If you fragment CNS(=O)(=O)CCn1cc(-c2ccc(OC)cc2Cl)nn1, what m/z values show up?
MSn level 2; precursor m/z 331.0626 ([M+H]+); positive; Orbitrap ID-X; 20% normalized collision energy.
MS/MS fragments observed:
FAINT (<5%): 93.9957 [CH4NO2S+] 155.0258
MODERATE (5-30%): 122.0270 [C3H8NO2S+] 180.0212 236.0586 [C11H11ClN3O+]
INTENSE (>30%): 210.0430 [C9H9ClN3O+] 331.0626 [C12H16ClN4O3S+]
